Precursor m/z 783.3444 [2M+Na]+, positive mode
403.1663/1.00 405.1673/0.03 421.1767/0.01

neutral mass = 380.1770
formula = C19H28N2O4S
fragments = 403.1663 C19H28N2NaO4S+
instrument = Bruker timsTOF Pro 2
collision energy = 40 eV
ccs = 270.7
